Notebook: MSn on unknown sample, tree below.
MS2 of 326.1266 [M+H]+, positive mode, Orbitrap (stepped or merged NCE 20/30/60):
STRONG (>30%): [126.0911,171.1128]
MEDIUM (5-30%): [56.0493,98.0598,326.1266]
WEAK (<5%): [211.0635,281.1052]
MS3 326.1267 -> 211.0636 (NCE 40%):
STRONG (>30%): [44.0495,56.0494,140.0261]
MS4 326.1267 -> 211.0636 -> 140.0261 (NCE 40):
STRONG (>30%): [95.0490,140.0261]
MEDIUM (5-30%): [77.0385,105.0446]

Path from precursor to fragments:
C15H21ClN3O3+ -(C5H9NO2)-> C10H12ClN2O+ -(C3H5NO)-> C7H7ClN+
FORMULA	C15H20ClN3O3
SMILES	CC(C(=O)Nc1ccccc1Cl)N1CCC(O)(C(N)=O)CC1
